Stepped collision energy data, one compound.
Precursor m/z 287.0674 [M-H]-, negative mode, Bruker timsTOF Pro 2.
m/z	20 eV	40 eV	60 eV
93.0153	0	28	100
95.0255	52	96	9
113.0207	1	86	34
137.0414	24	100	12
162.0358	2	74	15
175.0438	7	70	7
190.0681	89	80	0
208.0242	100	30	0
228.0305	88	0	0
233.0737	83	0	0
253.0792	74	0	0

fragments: 228.0305 C10H8F2NOS-; 208.0242 C10H7FNOS-; 162.0358 C9H5FNO-; 113.0207 C6H3F2-
formula: C12H14F2N2O2S
smiles: CC(NC(=O)CSCC(N)=O)c1ccc(F)cc1F
